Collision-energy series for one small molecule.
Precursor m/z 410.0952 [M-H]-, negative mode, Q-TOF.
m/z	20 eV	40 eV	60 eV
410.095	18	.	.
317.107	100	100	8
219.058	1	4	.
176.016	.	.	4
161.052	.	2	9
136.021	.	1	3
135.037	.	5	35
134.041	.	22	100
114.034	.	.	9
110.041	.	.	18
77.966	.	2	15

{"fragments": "317.107 C15H14FN4O3-, 77.966 NO2S-", "formula": "C16H18FN5O5S", "smiles": "c1c(OC)n(-c2ccc(F)cc2)nc(C(=O)N2CCN(S(N)(=O)=O)CC2)c1=O"}
